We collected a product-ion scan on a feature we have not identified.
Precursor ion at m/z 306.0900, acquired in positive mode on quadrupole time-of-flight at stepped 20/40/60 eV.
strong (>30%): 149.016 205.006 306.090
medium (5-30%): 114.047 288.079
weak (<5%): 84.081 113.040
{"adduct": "[M+H]+", "formula": "C16H16ClNO3", "smiles": "c1ccc(Cl)c(-c2ccc(C(=O)N3CCCC(O)C3)o2)c1"}
